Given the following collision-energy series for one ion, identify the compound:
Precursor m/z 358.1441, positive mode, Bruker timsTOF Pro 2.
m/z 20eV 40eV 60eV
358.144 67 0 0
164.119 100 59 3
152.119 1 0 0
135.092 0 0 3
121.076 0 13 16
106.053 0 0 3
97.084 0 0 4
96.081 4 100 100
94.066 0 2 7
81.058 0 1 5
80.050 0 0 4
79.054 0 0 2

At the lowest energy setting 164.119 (C9H14N3+) is the base peak; at the highest, 96.081 (C6H10N+) is.
Q: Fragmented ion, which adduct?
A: [M+H]+
Q: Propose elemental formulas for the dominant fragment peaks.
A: 164.119 C9H14N3+; 121.076 C7H9N2+; 96.081 C6H10N+
Q: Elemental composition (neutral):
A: C18H20ClN5O
Q: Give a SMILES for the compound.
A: Clc1cccc(-c2noc(CCN3CCC(c4ncc[nH]4)CC3)n2)c1
